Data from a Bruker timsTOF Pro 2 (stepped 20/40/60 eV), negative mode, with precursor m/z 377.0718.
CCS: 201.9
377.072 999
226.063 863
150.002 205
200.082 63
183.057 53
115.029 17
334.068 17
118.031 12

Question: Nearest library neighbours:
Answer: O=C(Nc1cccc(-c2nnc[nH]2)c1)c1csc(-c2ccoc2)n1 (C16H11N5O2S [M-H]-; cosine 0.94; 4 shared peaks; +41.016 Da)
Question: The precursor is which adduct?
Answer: [M-H]-
Question: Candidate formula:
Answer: C19H14N4O3S
Question: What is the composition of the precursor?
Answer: C19H13N4O3S-
Question: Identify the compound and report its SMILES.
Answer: Cc1cc(=O)[nH]c(-c2cccc(NC(=O)c3csc(-c4ccco4)n3)c2)n1
